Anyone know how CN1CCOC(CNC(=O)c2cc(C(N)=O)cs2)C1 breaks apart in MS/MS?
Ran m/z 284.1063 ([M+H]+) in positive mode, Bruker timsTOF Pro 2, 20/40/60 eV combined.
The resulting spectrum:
- strong [above 30% of base peak]: 284.107 [C12H18N3O3S+],153.997 [C6H4NO2S+],114.092 [C6H12NO+]
- medium [5-30%]: 110.991 [C5H3OS+],135.986 [C6H2NOS+],86.097 [C5H12N+],120.009,100.076 [C5H10NO+]
CCS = 166.4
